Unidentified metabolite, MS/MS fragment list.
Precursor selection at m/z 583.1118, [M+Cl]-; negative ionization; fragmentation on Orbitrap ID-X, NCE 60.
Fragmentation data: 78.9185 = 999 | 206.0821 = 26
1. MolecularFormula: C28H29BrN4O3
2. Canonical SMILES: CCOC(=O)C(Cc1ccc(Nc2nccc3ccncc23)cc1)NC1=C(Br)C(=O)C12CCCCC2
3. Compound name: Zaurategrast ethyl ester
